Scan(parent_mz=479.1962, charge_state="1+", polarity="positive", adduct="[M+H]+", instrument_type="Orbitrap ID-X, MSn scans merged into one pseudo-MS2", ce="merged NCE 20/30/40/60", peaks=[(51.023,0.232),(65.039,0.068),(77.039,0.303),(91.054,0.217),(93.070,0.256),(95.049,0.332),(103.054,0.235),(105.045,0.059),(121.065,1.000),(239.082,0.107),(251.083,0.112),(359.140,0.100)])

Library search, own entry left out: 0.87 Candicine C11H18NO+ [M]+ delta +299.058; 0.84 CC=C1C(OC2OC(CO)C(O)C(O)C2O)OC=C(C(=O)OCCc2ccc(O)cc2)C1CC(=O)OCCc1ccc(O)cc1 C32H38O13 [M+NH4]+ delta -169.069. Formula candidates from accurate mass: C30H26N2O4 (-0.7 ppm), C26H30F3O3P (+1.0 ppm), C22H28ClFN6O3 (-1.3 ppm), C21H32ClFN2O7 (+1.5 ppm), C24H31ClF4O3 (-1.8 ppm); 138 CHNOPSFCl formulas within 5 ppm. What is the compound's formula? C30H26N2O4. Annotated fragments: 251.083 C15H11N2O2+; 239.082 C14H11N2O2+; 121.065 C8H9O+; 103.054 C8H7+; 95.049 C6H7O+; 93.070 C7H9+; 91.054 C7H7+; 77.039 C6H5+. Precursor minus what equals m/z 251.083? C15H16O2. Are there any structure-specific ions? 91.054 = benzyl/tropylium, 77.039 = phenyl. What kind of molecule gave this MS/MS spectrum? Benzenoids > Anthracenes > Anthraquinones. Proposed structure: O=C1c2ccccc2C(=O)c2c(NCCc3ccc(O)cc3)ccc(NCCc3ccc(O)cc3)c21.
